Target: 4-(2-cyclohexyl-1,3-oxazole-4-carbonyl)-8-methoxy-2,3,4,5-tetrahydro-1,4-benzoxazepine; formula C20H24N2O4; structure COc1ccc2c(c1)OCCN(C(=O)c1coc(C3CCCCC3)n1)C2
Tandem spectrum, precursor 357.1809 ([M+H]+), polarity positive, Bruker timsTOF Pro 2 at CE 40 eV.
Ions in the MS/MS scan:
122.0970=5.7 <C8H12N+>;150.0921=2.5 <C9H12NO+>;177.1030=16.8 <C10H13N2O+>;178.0880=19.0 <C10H12NO2+>;221.1294=100.0 <C12H17N2O2+>
CCS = 189.4
